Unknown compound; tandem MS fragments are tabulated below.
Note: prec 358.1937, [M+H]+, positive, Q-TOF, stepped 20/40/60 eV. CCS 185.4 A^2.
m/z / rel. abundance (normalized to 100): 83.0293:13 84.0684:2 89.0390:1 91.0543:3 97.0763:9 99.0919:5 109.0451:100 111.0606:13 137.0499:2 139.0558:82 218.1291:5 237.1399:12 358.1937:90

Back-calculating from [M+H]+, 358.1937 - 1.0073 yields a neutral mass of 357.1864 Da.
Of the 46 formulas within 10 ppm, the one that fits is C20H24FN3O2 (+3.3 ppm, RDBE 10).
Peak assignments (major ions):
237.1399 C13H18FN2O+, loss of C7H7NO
139.0558 C8H8FO+, loss of C12H17N3O
111.0606 C7H8F+, loss of C13H17N3O2
109.0451 C7H6F+, loss of C13H19N3O2; fluorobenzyl
83.0293 C5H4F+, loss of C15H21N3O2
Substructure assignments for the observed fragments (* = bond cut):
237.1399 *CN1CCN(Cc2cc(F)ccc2OC)CC1
139.0558 *Cc1cc(F)ccc1OC
111.0606 *Cc1cc(F)ccc1*
109.0451 *Cc1cc(F)ccc1*
Structure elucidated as COc1ccc(F)cc1CN1CCN(CC(=O)Nc2ccccc2)CC1; its formula is C20H24FN3O2.
